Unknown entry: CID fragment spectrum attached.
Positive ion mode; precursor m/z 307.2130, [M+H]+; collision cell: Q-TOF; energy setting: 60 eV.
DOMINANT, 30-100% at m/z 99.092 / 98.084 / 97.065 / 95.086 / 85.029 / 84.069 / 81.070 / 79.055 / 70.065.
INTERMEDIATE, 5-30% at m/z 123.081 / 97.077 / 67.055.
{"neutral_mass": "306.2056", "precursor_ion": "C16H27N4O2+", "fragments": "99.092 C5H11N2+; 98.084 C5H10N2+; 97.065 C6H9O+; 95.086 C7H11+; 85.029 C4H5O2+; 81.070 C6H9+; 79.055 C6H7+; 70.065 C4H8N+", "formula": "C16H26N4O2", "rdbe": "6", "groups": "amide, tertiary amine, piperazine, imidazole", "smiles": "CN1CCN(C(=O)CCC2CCCCO2)CC1c1ncc[nH]1"}
